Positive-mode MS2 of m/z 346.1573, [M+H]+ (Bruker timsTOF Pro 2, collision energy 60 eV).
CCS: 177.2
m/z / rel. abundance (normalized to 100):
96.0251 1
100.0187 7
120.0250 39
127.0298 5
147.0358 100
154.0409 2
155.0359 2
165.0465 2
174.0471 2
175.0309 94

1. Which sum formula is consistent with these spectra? C18H20FN3O3
2. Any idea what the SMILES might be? n1ccnc2cc(F)c(C(=O)N3CCOCC3C3CCCC3O)cc12
